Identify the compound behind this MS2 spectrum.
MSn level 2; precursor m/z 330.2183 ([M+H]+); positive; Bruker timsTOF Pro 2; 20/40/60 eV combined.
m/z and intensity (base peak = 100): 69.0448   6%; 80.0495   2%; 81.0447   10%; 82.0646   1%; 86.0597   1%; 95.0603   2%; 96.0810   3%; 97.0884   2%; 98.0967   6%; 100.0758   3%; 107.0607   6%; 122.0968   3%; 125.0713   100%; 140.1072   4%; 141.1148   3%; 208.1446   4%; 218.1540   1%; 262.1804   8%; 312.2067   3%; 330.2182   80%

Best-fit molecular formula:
C19H27N3O2
Putative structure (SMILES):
Cc1ccc(C)c(OC2CCN(CC(O)Cn3cccn3)CC2)c1
